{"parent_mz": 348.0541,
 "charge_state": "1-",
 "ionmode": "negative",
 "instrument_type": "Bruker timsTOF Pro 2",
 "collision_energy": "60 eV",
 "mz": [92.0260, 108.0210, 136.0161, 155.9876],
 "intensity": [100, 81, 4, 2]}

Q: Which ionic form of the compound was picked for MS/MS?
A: [M-H]-
Q: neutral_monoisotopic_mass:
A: 349.0620
Q: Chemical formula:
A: C16H15NO6S
Q: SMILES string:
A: O=C(O)c1cc(S(=O)(=O)N2CCOc3ccccc3C2)ccc1O
